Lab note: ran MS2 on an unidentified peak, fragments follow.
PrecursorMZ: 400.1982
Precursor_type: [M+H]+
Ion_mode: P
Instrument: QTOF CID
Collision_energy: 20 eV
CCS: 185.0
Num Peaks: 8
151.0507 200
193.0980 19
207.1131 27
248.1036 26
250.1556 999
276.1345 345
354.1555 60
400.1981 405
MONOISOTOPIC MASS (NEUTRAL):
399.1907
Formula, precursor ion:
C20H26N5O4+
Write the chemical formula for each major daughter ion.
354.1555 C18H20N5O3+, 276.1345 C14H18N3O3+, 250.1556 C13H20N3O2+, 151.0507 C7H7N2O2+
Assign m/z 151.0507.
C7H7N2O2+
Can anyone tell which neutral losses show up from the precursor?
C2H6O (ethanol) to 354.1555
What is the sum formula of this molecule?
C20H25N5O4
What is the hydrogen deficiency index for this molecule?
11
Does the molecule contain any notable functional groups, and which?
ester, methoxy, urea, pyridine
Structure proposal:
CCOC(=O)c1ccc(N2CCCN(C(=O)Nc3cccnc3OC)CC2)nc1
